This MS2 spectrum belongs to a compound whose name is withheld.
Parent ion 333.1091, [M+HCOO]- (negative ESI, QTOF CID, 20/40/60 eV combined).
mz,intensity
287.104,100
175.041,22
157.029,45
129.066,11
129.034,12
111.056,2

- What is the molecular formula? C15H16N2O4
- SMILES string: NC(=O)C1COCCN1C(=O)Cc1coc2ccccc12
